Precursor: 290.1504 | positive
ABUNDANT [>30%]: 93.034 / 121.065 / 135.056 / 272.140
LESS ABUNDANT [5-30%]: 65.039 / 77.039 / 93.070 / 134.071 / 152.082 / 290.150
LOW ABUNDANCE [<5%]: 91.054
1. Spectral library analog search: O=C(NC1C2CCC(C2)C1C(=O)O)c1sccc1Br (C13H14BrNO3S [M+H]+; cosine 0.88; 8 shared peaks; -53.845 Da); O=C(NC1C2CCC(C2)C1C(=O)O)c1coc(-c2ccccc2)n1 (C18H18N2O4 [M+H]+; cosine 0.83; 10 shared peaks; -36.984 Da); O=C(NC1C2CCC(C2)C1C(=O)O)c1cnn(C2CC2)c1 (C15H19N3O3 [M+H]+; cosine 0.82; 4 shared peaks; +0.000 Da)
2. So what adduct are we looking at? [M+H]+
3. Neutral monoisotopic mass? 289.1426
4. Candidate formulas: C7H21ClFN7O2 (+0.7 ppm), C10H22F3N3OS (-1.5 ppm), C15H19N3O3 (+1.7 ppm), C10H19F4N3O2 (+6.2 ppm); 19 CHNOPSFCl formulas within 10 ppm
5. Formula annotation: C15H19N3O3
6. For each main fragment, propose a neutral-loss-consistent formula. 272.140 C15H18N3O2+, 135.056 C7H7N2O+, 121.065 C8H9O+
7. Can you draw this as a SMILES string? O=C(NC1C2CCC(C2)C1C(=O)O)c1cc2n(n1)CCC2
8. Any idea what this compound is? rac-(1R,2S,3R,4S)-3-{4H,5H,6H-pyrrolo[1,2-b]pyrazole-2-amido}bicyclo[2.2.1]heptane-2-carboxylic acid
9. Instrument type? Bruker timsTOF Pro 2
10. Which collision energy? 20/40/60 eV combined
11. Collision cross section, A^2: 166.5
